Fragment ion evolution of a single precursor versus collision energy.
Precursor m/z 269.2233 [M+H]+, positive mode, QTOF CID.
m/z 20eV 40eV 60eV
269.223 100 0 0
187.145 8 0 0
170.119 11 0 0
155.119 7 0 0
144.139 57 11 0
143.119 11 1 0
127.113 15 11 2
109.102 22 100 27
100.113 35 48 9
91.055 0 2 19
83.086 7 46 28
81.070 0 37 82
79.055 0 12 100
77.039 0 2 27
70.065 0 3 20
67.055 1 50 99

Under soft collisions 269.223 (C15H29N2O2+) leads; under hard collisions 79.055 (C6H7+) leads.
FORMULA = C15H28N2O2
SMILES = CCC1(CNC(=O)NCC2CCOC2C(C)C)CC1
